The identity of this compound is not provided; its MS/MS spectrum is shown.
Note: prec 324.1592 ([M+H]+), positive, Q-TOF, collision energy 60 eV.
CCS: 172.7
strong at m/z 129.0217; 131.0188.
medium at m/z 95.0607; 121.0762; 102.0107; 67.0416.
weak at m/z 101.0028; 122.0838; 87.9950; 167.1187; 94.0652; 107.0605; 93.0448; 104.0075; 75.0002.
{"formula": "C15H22ClN5O", "smiles": "Cn1cc(Cl)c(CNCC2CCCOC2c2ccnn2C)n1"}
